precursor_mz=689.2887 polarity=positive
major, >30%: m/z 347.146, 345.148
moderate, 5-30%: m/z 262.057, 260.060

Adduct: [2M+H]+
Neutral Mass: 344.1404
Formula: C18H21ClN4O
Precursor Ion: C36H43Cl2N8O2+
Instrument: Bruker timsTOF Pro 2
Collision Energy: 40 eV
Ccs: 255.5
